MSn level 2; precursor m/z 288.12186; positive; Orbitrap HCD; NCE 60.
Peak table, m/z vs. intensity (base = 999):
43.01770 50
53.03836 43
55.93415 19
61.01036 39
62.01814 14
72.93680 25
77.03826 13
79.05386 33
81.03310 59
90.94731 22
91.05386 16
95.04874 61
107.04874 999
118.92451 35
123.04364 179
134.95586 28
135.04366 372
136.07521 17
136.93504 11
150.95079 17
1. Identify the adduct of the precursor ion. [M+H]+
2. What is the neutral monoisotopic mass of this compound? 287.1158
3. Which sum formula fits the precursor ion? C16H18NO4+
4. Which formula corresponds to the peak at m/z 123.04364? C7H7O2+
5. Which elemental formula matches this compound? C16H17NO4
6. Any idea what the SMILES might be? Cc1cc(C(=O)N(C)Cc2ccc(C(=O)O)cc2)c(C)o1
